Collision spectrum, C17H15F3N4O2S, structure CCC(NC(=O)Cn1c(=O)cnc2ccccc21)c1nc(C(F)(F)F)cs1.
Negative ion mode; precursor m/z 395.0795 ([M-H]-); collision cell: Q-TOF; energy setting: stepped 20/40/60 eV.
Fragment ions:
395.0793:100[C17H14F3N4O2S-] 283.1071:13 235.0125:3 159.0571:71 151.9794:9[C4HF3NS-] 129.0456:4[C8H5N2-] 77.0403:15
